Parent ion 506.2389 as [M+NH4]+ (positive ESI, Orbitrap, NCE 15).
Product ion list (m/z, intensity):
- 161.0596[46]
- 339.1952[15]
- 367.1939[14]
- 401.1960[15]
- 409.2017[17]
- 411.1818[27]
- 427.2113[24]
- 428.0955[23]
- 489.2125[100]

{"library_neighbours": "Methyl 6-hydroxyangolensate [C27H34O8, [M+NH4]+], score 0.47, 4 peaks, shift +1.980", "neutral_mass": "488.2046", "formula": "C26H32O9", "precursor_ion": "C26H36NO9+", "neutral_losses": "H3N (ammonia from the adduct) to 489.2125", "class": "Triterpenoids", "np_class": "Terpenoids > Triterpenoids > Limonoids", "smiles": "CC1(C)OC(=O)CC(O)C2(C)C1CC(=O)C1(C)C2C(O)CC2(C)C(c3ccoc3)OC(=O)C3OC321", "reported_from": "Clausena excavata"}
